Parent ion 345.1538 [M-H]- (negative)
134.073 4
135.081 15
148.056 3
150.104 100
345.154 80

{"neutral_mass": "346.1605", "formula": "C18H20F2N4O", "precursor_ion": "C18H19F2N4O-", "fragments": "150.104 C8H12N3-; 134.073 C7H8N3-", "smiles": "CC(C)(C)c1ncc(NC(=O)N2CCc3c(F)ccc(F)c3C2)cn1", "instrument": "Bruker timsTOF Pro 2", "collision_energy": "20/40/60 eV combined", "ccs": "189.7"}
